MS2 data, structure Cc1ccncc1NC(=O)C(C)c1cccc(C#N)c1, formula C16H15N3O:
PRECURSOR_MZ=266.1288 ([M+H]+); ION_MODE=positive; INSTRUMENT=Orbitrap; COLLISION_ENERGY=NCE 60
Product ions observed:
m/z	82.0647	103.0538	107.0599	108.0677	109.0755	110.0595	130.0646	135.0548
abundance	14	15	4	30	100	16	23	10
